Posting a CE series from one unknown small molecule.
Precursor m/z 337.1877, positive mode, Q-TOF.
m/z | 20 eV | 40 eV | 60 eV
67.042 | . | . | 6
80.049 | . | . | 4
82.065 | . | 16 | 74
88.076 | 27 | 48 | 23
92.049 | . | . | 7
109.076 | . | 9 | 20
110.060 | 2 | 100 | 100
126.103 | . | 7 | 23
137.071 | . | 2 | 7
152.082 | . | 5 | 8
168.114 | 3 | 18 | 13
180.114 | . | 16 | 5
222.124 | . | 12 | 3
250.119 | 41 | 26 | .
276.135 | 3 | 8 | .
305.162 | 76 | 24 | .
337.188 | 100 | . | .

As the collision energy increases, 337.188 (C16H25N4O4+) gives way to 110.060 (C6H8NO+) as the dominant ion.
Identify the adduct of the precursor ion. [M+H]+
Fragment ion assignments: 305.162 C15H21N4O3+; 250.119 C12H16N3O3+; 222.124 C11H16N3O2+; 180.114 C9H14N3O+; 168.114 C8H14N3O+; 126.103 C6H12N3+; 110.060 C6H8NO+; 109.076 C6H9N2+
Which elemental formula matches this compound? C16H24N4O4
In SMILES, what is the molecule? COCCN1CC(C(=O)N2CCC(c3noc(C)n3)CC2)CC1=O
